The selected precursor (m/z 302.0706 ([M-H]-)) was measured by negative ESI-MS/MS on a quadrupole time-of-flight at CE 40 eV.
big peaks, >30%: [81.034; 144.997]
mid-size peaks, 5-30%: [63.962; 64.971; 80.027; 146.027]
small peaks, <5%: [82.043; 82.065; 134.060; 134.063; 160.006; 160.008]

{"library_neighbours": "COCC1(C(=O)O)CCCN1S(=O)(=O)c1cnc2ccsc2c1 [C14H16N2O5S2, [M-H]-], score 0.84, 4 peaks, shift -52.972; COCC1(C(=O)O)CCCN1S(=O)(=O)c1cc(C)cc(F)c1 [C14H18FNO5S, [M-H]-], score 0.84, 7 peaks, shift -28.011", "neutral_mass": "303.0777", "candidate_formulas": "C12H17NO6S (+0.7 ppm), C9H16ClF2N3O4 (-6.1 ppm), C10H14FN5O3S (-7.5 ppm), C10H20ClFNO4P (-7.8 ppm); 50 CHNOPSFCl formulas within 10 ppm", "formula": "C12H17NO6S", "groups": "carboxylic acid; methoxy; sulfonamide; pyrrolidine; furan", "smiles": "C1CCC(COC)(C(=O)O)N1S(=O)(=O)c1ccc(C)o1", "name": "2-(methoxymethyl)-1-[(5-methylfuran-2-yl)sulfonyl]pyrrolidine-2-carboxylic acid"}
